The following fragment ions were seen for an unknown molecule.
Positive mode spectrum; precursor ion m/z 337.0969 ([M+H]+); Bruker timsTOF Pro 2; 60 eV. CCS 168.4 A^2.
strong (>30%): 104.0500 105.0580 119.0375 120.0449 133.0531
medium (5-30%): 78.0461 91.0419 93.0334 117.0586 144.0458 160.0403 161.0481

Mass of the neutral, [M+H]+ basis: 337.0969 - 1.0073 = 336.0896 Da
Mass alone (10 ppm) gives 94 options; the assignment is C14H16N4O4S, error +1.2 ppm, RDBE 9.
Interpretation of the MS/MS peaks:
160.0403 C9H6NO2+, loss of C5H11N3O2S
144.0458 C9H6NO+, loss of C5H11N3O3S
120.0449 C7H6NO+, loss of C7H11N3O3S
117.0586 C8H7N+, loss of C6H10N3O4S
105.0580 C7H7N+, loss of C7H10N3O4S
104.0500 C7H6N+, loss of C7H11N3O4S
93.0334 C6H5O+, loss of C8H12N4O3S
91.0419 C6H5N+, loss of C8H12N3O4S
78.0461 C6H6+, loss of C8H11N4O4S
Substructure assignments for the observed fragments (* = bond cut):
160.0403 *C(=O)C1CN(*)c2ccccc2O1
93.0334 *Oc1ccccc1*
78.0461 *c1ccccc1*
The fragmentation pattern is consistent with Cc1n[nH]c(C)c1S(=O)(=O)N1CC(C(N)=O)Oc2ccccc21, formula C14H16N4O4S.
